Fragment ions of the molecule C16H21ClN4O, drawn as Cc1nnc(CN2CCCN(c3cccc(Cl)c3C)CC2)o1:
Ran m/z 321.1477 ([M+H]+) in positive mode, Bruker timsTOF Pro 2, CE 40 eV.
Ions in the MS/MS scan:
194.073 999 C11H13ClN+
180.058 798 C10H11ClN+
237.116 611 C13H18ClN2+
206.074 306 C12H13ClN+
192.058 294 C11H11ClN+
154.042 270 C8H9ClN+
84.081 251 C5H10N+
152.027 250 C8H7ClN+
117.058 241 C8H7N+
222.092 191
145.089 179 C10H11N+
144.081 176 C10H10N+
168.058 149 C9H11ClN+
96.081 146 C6H10N+
82.066 134 C5H8N+
209.085 99 C11H14ClN2+
159.105 84 C11H13N+
133.089 81 C9H11N+
208.090 76 C12H15ClN+
70.066 76 C4H8N+
CCS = 172.1
